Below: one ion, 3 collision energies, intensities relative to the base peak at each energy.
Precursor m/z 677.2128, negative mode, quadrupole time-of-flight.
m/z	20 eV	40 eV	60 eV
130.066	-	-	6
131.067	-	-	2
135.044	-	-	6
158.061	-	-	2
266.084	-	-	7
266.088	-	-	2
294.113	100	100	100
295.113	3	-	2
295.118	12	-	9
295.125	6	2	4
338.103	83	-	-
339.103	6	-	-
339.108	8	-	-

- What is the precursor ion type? [2M-H]-
- Suggest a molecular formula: C19H17NO5
- SMILES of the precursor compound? O=C(O)C1CN(C(=O)c2ccc3c(c2)OCCO3)Cc2ccccc21
- Assigned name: 2-(2,3-dihydro-1,4-benzodioxine-6-carbonyl)-1,2,3,4-tetrahydroisoquinoline-4-carboxylic acid
